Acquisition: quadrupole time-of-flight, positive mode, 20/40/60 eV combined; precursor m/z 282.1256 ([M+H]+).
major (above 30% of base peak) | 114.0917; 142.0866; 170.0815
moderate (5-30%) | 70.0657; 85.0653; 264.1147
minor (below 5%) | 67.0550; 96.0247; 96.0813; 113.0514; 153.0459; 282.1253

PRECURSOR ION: C13H17FN3O3+
FRAGMENTS: 170.0815 C8H12NO3+; 142.0866 C7H12NO2+; 114.0917 C6H12NO+
FORMULA: C13H16FN3O3
GROUPS: amide, lactam, alcohol, pyridine, aryl fluoride
NAME: N-(5-fluoropyridin-2-yl)-2-(3-hydroxy-2-oxoazepan-1-yl)acetamide
SMILES: O=C(CN1CCCCC(O)C1=O)Nc1ccc(F)cn1
